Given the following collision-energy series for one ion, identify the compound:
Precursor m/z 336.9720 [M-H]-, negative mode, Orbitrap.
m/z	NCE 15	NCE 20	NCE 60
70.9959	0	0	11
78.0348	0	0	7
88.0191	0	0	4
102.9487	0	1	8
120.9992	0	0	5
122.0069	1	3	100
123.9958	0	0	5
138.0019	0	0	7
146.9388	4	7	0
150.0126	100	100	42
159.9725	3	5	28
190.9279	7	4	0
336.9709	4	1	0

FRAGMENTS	159.9725 C6H4Cl2N-; 150.0126 C6H4N3S-
FORMULA	C13H8Cl2N4OS
SMILES	c12ccc(NC(=O)Nc3ccc(Cl)c(Cl)c3)cc1snn2
NAME	BTdCPU
